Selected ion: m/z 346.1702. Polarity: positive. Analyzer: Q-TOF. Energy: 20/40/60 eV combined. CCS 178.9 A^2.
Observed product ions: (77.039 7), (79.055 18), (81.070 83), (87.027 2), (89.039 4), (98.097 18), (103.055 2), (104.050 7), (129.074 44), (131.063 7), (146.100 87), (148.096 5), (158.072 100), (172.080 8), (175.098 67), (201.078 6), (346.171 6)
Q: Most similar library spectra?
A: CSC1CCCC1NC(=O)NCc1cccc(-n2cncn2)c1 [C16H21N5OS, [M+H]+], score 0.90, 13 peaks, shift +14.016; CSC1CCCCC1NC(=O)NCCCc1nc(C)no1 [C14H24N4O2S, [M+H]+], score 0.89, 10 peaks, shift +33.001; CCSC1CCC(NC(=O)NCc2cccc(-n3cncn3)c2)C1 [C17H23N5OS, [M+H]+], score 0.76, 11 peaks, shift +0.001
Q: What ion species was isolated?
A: [M+H]+
Q: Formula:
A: C17H23N5OS
Q: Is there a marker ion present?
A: 77.039 = phenyl
Q: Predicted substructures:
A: urea; thioether; benzene ring
Q: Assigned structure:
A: CSC1CCCCC1NC(=O)NCc1cccc(-n2cncn2)c1
